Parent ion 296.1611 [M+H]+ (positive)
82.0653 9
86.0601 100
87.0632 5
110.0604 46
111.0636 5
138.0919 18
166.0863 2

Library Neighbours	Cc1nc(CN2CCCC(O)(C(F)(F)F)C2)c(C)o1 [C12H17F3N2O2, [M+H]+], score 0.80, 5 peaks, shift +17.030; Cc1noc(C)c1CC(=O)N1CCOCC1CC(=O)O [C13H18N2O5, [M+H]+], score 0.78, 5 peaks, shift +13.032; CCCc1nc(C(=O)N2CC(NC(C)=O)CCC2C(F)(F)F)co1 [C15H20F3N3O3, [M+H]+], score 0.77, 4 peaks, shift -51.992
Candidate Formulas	C14H21N3O4 (+2.1 ppm), C15H17N7 (-2.4 ppm), C12H26FN3S2 (-4.7 ppm), C14H24ClF2NO (+8.0 ppm), C14H22ClN5 (-8.6 ppm); 19 CHNOPSFCl formulas within 10 ppm
Formula	C14H21N3O4
Smiles	CCc1noc(CC)c1CC(=O)N1CCOCC1C(N)=O
Instrument	Bruker timsTOF Pro 2
Collision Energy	40 eV
Ccs	167.7
